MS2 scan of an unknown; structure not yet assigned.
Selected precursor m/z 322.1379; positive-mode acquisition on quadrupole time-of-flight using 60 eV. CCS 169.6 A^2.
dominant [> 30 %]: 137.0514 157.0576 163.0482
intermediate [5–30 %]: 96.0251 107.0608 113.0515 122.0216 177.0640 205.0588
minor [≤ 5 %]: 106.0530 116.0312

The [M+H]+ assignment implies a neutral mass of 322.1379 - 1.0073 = 321.1306 Da.
Even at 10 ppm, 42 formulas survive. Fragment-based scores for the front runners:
C14H22F2NO3P +0.3 ppm, 96%
C13H18F3N3O3 +1.9 ppm, 100%
C11H18ClF2N7 +8.1 ppm, 96%
In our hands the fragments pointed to C13H18F3N3O3: +1.9 ppm, RDBE 5.
Diagnostic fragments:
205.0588 C8H8F3N2O+, loss of C5H11NO2
163.0482 C6H6F3N2+, loss of C7H13NO3
157.0576 C7H7F2N2+, loss of C6H12FNO3
137.0514 C7H6FN2+, loss of C6H13F2NO3
107.0608 C6H7N2+, loss of C7H12F3NO3
It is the C13H18F3N3O3 compound drawn as CCCC(NC(=O)CC(c1nccn1C)C(F)(F)F)C(=O)O.
